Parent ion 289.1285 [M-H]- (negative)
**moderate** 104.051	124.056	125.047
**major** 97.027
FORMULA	C12H17F3N4O
FRAGMENTS	125.047 C4H5N4O-, 97.027 C3H4F3-
RDBE	5
GROUPS	tertiary amine; piperidine; trifluoromethyl
SMILES	O=c1nc(CN2CCC(C(F)(F)F)C3(CCC3)C2)[nH][nH]1
NAME	5-{[9-(trifluoromethyl)-6-azaspiro[3.5]nonan-6-yl]methyl}-2,3-dihydro-1H-1,2,4-triazol-3-one
INSTRUMENT	Bruker timsTOF Pro 2
COLLISION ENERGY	60 eV
CCS	186.8
